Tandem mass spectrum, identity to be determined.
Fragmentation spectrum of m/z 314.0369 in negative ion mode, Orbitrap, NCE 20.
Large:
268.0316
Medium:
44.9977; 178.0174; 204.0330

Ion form [M+HCOO]-; neutral M computed as 314.0369 - 44.9982 = 269.0387.
Mass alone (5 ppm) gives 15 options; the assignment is C11H12ClN3OS, error -1.0 ppm, RDBE 7.
Fragments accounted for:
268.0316 C11H11ClN3OS-, loss of formic acid from the adduct (CH2O2)
204.0330 C10H7ClN3-, loss of C2H6O3S
178.0174 C8H5ClN3-, loss of C4H8O3S
We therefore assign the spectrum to C[S+]([O-])CCNc1ccc2cc(Cl)cnc2n1, a compound of formula C11H12ClN3OS.
